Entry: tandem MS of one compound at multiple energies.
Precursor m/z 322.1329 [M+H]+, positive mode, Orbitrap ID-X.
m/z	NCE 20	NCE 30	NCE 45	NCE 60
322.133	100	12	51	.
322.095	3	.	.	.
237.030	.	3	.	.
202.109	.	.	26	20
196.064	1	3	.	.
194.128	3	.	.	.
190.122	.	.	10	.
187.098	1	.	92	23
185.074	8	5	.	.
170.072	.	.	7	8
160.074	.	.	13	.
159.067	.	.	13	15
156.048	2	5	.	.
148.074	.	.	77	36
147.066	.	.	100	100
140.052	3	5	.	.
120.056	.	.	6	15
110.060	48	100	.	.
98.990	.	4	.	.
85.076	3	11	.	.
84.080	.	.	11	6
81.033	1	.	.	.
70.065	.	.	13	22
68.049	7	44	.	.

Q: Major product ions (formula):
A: 110.060 C6H8NO+; 85.076 C4H9N2+; 84.080 C5H10N+; 70.065 C4H8N+; 68.049 C4H6N+
Q: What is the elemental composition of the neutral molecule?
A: C14H19N5O2S
Q: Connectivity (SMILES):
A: c1(C)onc(C)c1CN1CCN(C(=O)c2snnc2C)CC1
